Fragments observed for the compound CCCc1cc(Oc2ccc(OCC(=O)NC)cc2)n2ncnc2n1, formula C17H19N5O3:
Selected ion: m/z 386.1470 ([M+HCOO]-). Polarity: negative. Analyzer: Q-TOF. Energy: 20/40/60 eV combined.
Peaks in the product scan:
**intense, > 30 %** 120.0449 / 161.0830 / 177.0780 / 282.1352 / 340.1406
**moderate, 5–30 %** 132.0446 / 161.0469 / 269.1035
**faint, ≤ 5 %** 148.0402 / 175.1006 / 341.1387
